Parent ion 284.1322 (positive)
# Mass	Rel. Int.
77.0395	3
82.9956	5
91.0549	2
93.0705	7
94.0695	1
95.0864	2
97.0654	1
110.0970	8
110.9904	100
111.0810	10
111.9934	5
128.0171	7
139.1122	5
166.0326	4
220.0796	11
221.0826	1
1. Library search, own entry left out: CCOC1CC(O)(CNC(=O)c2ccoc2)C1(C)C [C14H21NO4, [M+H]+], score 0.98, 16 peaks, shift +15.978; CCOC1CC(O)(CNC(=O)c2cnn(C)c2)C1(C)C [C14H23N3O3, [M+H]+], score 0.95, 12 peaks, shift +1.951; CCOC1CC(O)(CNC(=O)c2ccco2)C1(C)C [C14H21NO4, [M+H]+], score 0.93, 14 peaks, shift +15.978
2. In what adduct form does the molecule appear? [M+H]+
3. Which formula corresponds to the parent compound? C14H21NO3S
4. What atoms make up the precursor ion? C14H22NO3S+
5. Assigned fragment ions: 220.0796 C12H14NOS+, 139.1122 C9H15O+, 128.0171 C5H6NOS+, 111.0810 C7H11O+, 110.9904 C5H3OS+, 110.0970 C7H12N+, 93.0705 C7H9+, 82.9956 C4H3S+
6. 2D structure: c1ccsc1C(=O)NCC1(O)CC(OCC)C1(C)C
7. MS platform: Bruker timsTOF Pro 2
8. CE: stepped 20/40/60 eV
9. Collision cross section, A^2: 165.2
